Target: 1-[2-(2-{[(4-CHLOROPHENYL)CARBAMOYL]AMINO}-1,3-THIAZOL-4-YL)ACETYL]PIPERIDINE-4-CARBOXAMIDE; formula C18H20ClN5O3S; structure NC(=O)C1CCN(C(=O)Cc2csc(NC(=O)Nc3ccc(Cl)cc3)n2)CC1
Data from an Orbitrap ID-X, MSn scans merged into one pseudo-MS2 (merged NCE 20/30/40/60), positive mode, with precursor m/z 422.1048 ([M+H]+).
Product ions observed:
5–30 %: [98.9898]
> 30 %: [44.9793 / 55.0542 [C4H7+] / 70.9949 / 84.0807 [C5H10N+] / 112.0756 [C6H10NO+] / 113.0167 [C4H5N2S+] / 129.1021 [C6H13N2O+] / 138.9959 [C5H3N2OS+] / 141.0116 [C5H5N2OS+] / 269.1066 [C11H17N4O2S+] / 295.0860 [C12H15N4O3S+]]
